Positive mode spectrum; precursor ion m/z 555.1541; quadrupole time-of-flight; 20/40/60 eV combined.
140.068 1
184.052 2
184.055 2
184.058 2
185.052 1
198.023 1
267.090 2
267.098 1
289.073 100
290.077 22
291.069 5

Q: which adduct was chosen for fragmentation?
[2M+Na]+
What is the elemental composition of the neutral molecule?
C11H14N4O2S
Identify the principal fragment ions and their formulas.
289.073 C11H14N4NaO2S+
Please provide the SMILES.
CCCCc1nnc(NC(=O)c2cc(C)on2)s1
